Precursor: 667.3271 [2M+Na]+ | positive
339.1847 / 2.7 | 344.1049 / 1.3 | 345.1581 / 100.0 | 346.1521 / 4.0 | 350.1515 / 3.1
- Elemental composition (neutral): C17H23FN2O3
- Deduce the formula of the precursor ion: C34H46F2N4NaO6+
- Which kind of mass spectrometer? Bruker timsTOF Pro 2
- CE: 20/40/60 eV combined
- Collision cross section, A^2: 257.1
